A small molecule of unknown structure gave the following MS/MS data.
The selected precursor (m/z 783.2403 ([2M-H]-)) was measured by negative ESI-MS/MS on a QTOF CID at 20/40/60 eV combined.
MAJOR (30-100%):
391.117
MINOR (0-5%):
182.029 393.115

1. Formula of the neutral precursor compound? C19H24N2O3S2
2. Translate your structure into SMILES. CC(c1ccc(S(N)(=O)=O)cc1)N(C)C(=O)c1cc2c(s1)CCCCC2
